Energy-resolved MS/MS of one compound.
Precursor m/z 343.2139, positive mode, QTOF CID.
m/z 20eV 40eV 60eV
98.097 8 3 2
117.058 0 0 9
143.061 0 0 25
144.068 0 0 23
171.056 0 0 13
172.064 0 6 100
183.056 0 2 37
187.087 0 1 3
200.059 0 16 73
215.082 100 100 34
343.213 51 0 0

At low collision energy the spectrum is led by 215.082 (C12H11N2O2+); at high energy, 172.064 (C10H8N2O+) takes over.
adduct: [M+H]+
formula: C19H26N4O2
smiles: COc1ccccc1-n1ncc(C(=O)N(C)C2CCN(C)CC2)c1C
